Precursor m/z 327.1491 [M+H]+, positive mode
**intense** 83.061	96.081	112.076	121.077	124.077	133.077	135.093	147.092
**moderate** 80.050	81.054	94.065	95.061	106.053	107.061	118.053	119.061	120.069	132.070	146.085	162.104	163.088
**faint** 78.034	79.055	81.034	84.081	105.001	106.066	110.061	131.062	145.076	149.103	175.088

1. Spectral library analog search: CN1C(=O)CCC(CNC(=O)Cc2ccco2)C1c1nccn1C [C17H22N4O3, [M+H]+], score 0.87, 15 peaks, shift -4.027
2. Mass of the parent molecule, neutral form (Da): 326.1413
3. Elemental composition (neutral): C14H22N4O3S
4. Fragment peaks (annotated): 133.077 C8H9N2+, 124.077 C7H10NO+, 121.077 C7H9N2+, 112.076 C6H10NO+, 96.081 C6H10N+
5. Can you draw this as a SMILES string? c1cn(C)c(C2C(CNS(=O)(=O)C3CC3)CCC(=O)N2C)n1
6. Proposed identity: N-{[(2S,3R)-1-methyl-2-(1-methyl-1H-imidazol-2-yl)-6-oxopiperidin-3-yl]methyl}cyclopropanesulfonamide
7. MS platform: Bruker timsTOF Pro 2
8. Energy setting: 60 eV
9. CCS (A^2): 172.8
